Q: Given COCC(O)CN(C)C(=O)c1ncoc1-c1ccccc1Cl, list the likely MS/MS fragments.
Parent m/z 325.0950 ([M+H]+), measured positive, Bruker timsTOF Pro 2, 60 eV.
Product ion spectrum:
110.9999	29	C6H4Cl+
114.0341	8	C8H4N+
115.0417	8	C8H5N+
123.0000	48
138.9951	89
143.0373	6
150.0112	100	C8H5ClN+
178.0059	6	C9H5ClNO+
CCS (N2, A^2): 166.3
